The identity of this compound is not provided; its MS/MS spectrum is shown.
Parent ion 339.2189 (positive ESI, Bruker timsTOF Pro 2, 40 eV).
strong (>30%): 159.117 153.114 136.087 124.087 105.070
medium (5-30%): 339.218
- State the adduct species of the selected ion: [M+H]+
- Empirical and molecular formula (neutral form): C20H26N4O
- Structure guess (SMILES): C1CCC(C(=O)NCc2nnc3n2CCCC3)(c2cccc(C)c2)C1
